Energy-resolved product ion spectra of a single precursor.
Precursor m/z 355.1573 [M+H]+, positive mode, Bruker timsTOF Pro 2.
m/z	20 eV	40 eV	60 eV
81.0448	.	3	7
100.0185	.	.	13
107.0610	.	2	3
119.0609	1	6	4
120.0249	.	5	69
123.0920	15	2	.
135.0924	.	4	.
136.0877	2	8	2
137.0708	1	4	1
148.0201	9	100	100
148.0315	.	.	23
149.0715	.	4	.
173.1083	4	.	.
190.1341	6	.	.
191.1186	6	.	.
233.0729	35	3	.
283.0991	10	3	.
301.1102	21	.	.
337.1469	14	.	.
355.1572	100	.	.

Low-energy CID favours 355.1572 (C19H20FN4O2+), whereas high-energy CID favours 148.0201 (C8H3FNO+).
- Key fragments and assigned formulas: 337.1469 C19H18FN4O+, 301.1102 C15H14FN4O2+, 233.0729 C12H10FN2O2+, 148.0201 C8H3FNO+, 123.0920 C7H11N2+, 120.0249 C7H3FN+, 100.0185 C7H2N+
- Formula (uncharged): C19H19FN4O2
- Write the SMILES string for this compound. N#Cc1cc(C(=O)NC2CCOC2c2cnn(CC3CC3)c2)ccc1F
- Annotated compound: 3-cyano-N-[(2R,3S)-2-[1-(cyclopropylmethyl)-1H-pyrazol-4-yl]oxolan-3-yl]-4-fluorobenzamide
